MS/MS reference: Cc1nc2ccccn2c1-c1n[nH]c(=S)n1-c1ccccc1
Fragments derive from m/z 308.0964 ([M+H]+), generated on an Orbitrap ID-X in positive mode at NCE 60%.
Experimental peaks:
78.034 3
93.057 4
96.044 23
119.060 12 C7H7N2+
121.010 11
131.060 11 C8H7N2+
132.068 11 C8H8N2+
133.076 7 C8H9N2+
143.060 5
144.068 7
145.076 15
156.055 5
157.063 5
158.071 100
170.071 6
177.048 13
183.066 3
246.102 12
249.113 7
308.096 11 C16H14N5S+
